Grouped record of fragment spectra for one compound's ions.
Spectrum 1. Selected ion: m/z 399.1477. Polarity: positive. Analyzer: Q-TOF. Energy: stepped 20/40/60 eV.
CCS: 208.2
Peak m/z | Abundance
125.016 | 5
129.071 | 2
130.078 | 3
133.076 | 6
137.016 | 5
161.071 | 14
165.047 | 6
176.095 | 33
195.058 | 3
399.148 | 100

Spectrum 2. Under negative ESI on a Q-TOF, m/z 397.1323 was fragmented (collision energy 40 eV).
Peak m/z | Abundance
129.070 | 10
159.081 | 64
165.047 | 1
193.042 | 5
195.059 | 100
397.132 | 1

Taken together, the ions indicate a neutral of 398.1404 from 399.1477 as [M+H]+; 398.1396 from 397.1323 as [M-H]-.
{"formula": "C22H23ClN2O3", "fragments": "from the [M+H]+ precursor, 176.095 C10H12N2O+; 165.047 C10H10Cl+; 161.071 C9H9N2O+; 137.016 C8H6Cl+; 133.076 C8H9N2+", "smiles": "CN1C(=O)CCc2cc(NC(=O)C3(c4ccc(Cl)cc4)CCOCC3)ccc21"}
